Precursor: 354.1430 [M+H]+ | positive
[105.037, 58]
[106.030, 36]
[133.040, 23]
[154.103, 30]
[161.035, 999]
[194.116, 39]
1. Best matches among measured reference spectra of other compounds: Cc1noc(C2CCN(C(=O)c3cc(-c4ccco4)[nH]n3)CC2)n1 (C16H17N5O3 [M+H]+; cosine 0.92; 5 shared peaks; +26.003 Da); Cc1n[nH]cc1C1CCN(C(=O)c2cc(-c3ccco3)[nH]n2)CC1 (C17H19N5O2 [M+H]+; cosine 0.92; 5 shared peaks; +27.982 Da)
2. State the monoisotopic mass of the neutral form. 353.1351
3. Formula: C17H18F3N3O2
4. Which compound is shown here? 6-[5-(furan-2-yl)-1H-pyrazole-3-carbonyl]-9-(trifluoromethyl)-6-azaspiro[3.5]nonane
5. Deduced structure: O=C(c1cc(-c2ccco2)[nH]n1)N1CCC(C(F)(F)F)C2(CCC2)C1
6. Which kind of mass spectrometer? Bruker timsTOF Pro 2
7. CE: 40 eV
8. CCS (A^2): 176.5
